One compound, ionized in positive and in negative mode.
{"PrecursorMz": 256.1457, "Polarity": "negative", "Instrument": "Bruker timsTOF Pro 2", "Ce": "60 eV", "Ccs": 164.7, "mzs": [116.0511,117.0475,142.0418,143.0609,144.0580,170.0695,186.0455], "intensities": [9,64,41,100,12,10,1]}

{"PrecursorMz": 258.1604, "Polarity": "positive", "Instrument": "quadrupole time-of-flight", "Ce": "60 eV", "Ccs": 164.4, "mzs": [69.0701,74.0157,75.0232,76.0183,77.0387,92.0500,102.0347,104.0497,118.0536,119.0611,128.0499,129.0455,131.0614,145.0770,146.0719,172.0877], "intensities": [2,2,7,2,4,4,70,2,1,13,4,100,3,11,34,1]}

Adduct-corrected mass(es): 257.1530 from 256.1457 as [M-H]-; 257.1531 from 258.1604 as [M+H]+.
Molecular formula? C15H19N3O. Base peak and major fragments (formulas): from the [M-H]- precursor, 144.0580 C8H6N3-; 143.0609 C9H7N2-; 142.0418 C8H4N3-. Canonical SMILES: CC1CC(Nc2ncnc3ccccc23)CC(C)O1.
